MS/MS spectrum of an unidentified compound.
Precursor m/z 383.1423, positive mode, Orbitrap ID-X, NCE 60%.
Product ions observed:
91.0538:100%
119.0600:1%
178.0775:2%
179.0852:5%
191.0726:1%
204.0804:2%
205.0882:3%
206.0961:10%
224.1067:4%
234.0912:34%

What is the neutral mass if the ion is [M+H]+? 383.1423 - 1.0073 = 382.1350 Da.
Accurate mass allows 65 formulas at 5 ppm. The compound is C21H22N2O3S (-0.2 ppm, 12 rings plus double bonds).
Peak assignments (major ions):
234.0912 C16H12NO+, loss of C5H11NO2S
206.0961 C15H12N+, loss of C6H11NO3S
91.0538 C7H7+, loss of C14H16N2O3S; benzyl/tropylium
The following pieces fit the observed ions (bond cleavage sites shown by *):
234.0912 *C(=O)c1ccc2ccn(Cc3ccccc3)c2c1
206.0961 *c1ccc2ccn(Cc3ccccc3)c2c1
91.0538 *Cc1ccccc1
Assigned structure CSCCC(NC(=O)c1ccc2ccn(Cc3ccccc3)c2c1)C(=O)O; molecular formula C21H22N2O3S.
